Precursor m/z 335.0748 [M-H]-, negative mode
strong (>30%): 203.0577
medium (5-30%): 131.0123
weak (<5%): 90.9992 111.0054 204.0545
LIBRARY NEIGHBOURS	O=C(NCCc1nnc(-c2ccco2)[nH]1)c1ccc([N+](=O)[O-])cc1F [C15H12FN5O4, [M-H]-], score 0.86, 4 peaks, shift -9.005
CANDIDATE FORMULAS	C15H11F3N4O2 (-4.0 ppm), C20H13FO4 (+6.8 ppm), C15H14ClFN4O2 (+9.4 ppm); 100 CHNOPSFCl formulas within 10 ppm
FORMULA	C15H11F3N4O2
SMILES	O=C(NCCc1nnc(-c2ccco2)[nH]1)c1c(F)ccc(F)c1F
INSTRUMENT	Bruker timsTOF Pro 2
COLLISION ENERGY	20/40/60 eV combined
CCS	183.0
